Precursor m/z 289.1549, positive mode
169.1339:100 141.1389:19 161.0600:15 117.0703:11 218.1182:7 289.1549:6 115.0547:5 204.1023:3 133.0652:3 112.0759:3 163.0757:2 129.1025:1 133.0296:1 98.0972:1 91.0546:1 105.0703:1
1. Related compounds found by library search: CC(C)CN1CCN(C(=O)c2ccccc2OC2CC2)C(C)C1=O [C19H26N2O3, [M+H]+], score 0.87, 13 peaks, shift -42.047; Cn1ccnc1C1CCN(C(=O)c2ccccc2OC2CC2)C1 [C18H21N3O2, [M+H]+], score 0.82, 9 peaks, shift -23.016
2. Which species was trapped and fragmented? [M+H]+
3. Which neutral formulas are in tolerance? C7H22FN6O3P (+0.4 ppm), C16H20N2O3 (+0.8 ppm), C14H22F2N2S (+1.6 ppm), C10H21N6O2P (+4.4 ppm); 20 CHNOPSFCl formulas within 10 ppm
4. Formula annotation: C16H20N2O3
5. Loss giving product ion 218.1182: C3H5NO
6. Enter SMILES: CC1C(=O)N(C)CCN1C(=O)c1ccccc1OC1CC1
7. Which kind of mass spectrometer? Bruker timsTOF Pro 2
8. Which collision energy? 20 eV
9. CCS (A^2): 166.4
